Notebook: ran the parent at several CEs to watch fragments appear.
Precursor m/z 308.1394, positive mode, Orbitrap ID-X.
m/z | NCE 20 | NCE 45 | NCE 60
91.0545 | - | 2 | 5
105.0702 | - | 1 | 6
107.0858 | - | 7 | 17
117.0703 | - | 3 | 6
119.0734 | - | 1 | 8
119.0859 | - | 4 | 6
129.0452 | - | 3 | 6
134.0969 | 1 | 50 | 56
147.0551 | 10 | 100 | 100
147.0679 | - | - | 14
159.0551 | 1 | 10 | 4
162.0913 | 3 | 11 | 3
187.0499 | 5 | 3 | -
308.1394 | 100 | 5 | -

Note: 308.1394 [C18H18N3O2+] is the top peak at low CE, replaced by 147.0551 [C8H7N2O+] once the energy is high.
1. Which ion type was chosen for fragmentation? [M+H]+
2. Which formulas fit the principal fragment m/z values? 162.0913 C10H12NO+; 159.0551 C9H7N2O+; 147.0679 C9H9NO+; 147.0551 C8H7N2O+; 134.0969 C9H12N+; 107.0858 C8H11+
3. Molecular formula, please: C18H17N3O2
4. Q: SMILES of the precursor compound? Cc1cc(C)cc(NC(=O)Cn2cnc3ccccc3c2=O)c1
